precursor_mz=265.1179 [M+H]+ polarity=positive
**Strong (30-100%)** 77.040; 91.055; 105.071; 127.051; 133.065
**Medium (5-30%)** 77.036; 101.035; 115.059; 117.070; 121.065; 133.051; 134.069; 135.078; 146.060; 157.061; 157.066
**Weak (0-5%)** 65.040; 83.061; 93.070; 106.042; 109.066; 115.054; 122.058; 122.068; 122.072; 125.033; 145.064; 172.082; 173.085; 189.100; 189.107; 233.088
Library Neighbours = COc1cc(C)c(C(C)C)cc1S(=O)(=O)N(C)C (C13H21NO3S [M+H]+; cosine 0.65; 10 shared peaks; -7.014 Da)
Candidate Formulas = C13H16N2O4 (-1.5 ppm), C8H16F4N2O3 (+3.5 ppm), C14H17FN2S (+3.7 ppm), C13H19ClF2O (+5.2 ppm), C10H17FN2O5 (-5.8 ppm); 18 CHNOPSFCl formulas within 10 ppm
Formula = C13H16N2O4
Precursor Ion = C13H17N2O4+
Diagnostic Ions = 77.040 = phenyl
Name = 5-(methoxymethyl)-3-[2-(2-methylphenoxy)ethyl]-2,3-dihydro-1,3,4-oxadiazol-2-one
Smiles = COCc1nn(CCOc2ccccc2C)c(=O)o1
Instrument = Bruker timsTOF Pro 2
Collision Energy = stepped 20/40/60 eV
Ccs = 159.5
